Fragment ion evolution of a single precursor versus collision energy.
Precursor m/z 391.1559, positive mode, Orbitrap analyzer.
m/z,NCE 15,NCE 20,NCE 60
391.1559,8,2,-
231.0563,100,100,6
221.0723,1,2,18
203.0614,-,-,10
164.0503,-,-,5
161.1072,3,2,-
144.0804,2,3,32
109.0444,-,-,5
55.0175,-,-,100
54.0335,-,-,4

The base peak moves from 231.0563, C12H8FN2O2+, at the lowest energy to 55.0175, C3H3O+, at the highest.
Precursor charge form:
[M+H]+
What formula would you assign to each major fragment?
231.0563 C12H8FN2O2+; 203.0614 C11H8FN2O+; 144.0804 C10H10N+; 55.0175 C3H3O+
Which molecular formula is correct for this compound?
C22H19FN4O2
2D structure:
O=C(Cn1cnc(-c2ccc(F)cc2)cc1=O)NCCc1c[nH]c2ccccc12
